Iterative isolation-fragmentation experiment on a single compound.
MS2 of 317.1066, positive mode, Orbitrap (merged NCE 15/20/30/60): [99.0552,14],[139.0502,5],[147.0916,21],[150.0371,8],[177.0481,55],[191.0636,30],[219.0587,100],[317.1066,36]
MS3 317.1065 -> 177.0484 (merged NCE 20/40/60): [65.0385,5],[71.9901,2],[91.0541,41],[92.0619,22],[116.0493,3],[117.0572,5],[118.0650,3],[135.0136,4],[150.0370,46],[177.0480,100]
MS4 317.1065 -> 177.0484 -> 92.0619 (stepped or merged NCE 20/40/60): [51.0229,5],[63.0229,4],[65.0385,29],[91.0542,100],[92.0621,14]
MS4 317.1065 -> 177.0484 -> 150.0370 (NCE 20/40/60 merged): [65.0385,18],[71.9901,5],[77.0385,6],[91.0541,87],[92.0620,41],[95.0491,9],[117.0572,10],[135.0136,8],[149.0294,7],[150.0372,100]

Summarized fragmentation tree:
C15H17N4O2S+ -(C6H8N2O2)-> C9H9N2S+ -(CHN)-> C8H8NS+
- The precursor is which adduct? [M+H]+
- Elemental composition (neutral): C15H16N4O2S
- SMILES: Cc1cc(NC(=O)CSc2nc3cc(C)c(C)cc3[nH]2)no1
- Name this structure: 2-[(5,6-dimethyl-1H-benzimidazol-2-yl)sulfanyl]-N-(5-methyl-1,2-oxazol-3-yl)acetamide
